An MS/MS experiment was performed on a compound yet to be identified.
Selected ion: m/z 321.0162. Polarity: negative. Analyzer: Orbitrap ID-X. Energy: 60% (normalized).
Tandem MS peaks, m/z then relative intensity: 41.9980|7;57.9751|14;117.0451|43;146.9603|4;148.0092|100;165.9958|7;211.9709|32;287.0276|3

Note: [M-H]- assumed; M = 321.0162 + 1.0073 = 322.0235 Da.
49 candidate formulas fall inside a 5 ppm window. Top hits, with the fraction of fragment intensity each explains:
C17H10N2OS2 +0.1 ppm, 78%
C11H9F3N2O4S -0.1 ppm, 81%
C6H10ClF3N6O2S +2.5 ppm, 96%
C14H8F2N2O3S +3.4 ppm, 81%
C14H11FN2O2S2 -3.5 ppm, 98%
Result: C14H11FN2O2S2 (-3.5 ppm, RDBE 10). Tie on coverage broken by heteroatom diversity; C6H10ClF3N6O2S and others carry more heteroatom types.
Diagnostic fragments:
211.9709 C7H4N2O2S2-, loss of C7H6F
165.9958 C7H4NO2S-, loss of C7H6FNS
148.0092 C7H4N2S-, loss of C7H6FO2S
117.0451 C7H5N2-, loss of C7H5FO2S2
57.9751 CNS-, loss of C13H10FNO2S
Here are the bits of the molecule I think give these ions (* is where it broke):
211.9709 *SC1=NS(=O)(=O)c2ccccc2N1
Solution: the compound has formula C14H11FN2O2S2 and SMILES O=S1(=O)N=C(SCc2ccc(F)cc2)Nc2ccccc21.
